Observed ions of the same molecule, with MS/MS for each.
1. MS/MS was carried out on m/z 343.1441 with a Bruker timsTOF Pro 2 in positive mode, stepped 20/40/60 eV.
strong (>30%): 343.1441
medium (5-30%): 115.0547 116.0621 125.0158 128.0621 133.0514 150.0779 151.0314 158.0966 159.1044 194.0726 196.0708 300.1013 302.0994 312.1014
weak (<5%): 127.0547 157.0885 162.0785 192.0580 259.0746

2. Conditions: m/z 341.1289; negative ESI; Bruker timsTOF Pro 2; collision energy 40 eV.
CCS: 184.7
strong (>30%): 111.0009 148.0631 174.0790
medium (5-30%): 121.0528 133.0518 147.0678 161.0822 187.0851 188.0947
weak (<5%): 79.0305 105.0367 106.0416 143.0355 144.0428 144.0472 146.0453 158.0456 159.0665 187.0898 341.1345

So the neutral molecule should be 342.1368 from 343.1441 as [M+H]+, 342.1362 from 341.1289 as [M-H]-.
Question: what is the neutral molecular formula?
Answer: C17H19ClN6
Question: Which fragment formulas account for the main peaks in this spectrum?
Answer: from the [M-H]- precursor, 188.0947 C9H10N5-, 174.0790 C8H8N5-, 148.0631 C6H6N5-, 147.0678 C7H7N4-, 111.0009 C6H4Cl-
Question: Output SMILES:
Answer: CN1CCC(Nc2ncnc3c2cnn3C)C1c1ccc(Cl)cc1
